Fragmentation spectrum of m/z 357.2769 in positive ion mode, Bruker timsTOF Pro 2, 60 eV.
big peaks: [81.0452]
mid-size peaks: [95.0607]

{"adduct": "[M+H]+", "neutral_mass": "356.2688", "formula": "C20H32N6", "fragments": "95.0607 C5H7N2+; 81.0452 C4H5N2+", "groups": "secondary amine; tertiary amine; piperidine; imidazole; pyrazole", "smiles": "Cn1ccnc1CN(Cc1cnn(C(C)(C)C)c1)C1CC12CCNCC2"}
